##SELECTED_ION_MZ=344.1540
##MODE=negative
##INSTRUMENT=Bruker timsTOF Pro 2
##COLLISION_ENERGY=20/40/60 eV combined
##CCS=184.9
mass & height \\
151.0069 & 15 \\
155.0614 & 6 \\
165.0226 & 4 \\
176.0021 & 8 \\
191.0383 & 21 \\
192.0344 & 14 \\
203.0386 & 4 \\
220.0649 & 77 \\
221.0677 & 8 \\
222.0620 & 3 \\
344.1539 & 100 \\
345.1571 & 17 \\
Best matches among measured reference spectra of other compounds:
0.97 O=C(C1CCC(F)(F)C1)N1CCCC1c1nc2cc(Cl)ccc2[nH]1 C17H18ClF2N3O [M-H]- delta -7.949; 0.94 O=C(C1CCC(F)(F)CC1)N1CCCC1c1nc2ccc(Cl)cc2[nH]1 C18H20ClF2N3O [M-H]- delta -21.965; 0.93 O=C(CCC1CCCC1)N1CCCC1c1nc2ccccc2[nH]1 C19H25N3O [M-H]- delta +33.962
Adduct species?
[M-H]-
Neutral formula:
C19H24ClN3O
Structural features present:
amide; benzene ring; pyrrolidine; imidazole; aryl chloride
Predicted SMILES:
CC1CCCC(C(=O)N2CCCC2c2nc3cc(Cl)ccc3[nH]2)C1
